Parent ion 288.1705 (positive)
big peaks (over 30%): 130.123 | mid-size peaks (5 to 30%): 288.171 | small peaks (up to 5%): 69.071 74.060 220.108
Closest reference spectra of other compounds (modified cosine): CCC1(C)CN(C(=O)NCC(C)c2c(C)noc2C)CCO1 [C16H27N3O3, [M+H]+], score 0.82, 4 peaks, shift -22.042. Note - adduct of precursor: [M+H]+. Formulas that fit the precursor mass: C16H21N3O2 (-0.5 ppm), C7H23FN7O2P (-0.9 ppm), C11H22ClN7 (+2.4 ppm), C9H21N9S (-2.9 ppm), C12H17N9 (+8.8 ppm); 16 CHNOPSFCl formulas within 10 ppm. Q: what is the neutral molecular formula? C16H21N3O2. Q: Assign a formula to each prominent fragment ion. 220.108 C11H14N3O2+; 130.123 C7H16NO+. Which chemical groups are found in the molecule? nitrile, urea, benzene ring, morpholine. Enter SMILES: CCC1(C)CN(C(=O)NCc2ccc(C#N)cc2)CCO1. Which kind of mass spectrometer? Bruker timsTOF Pro 2. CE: 20 eV. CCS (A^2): 174.8.
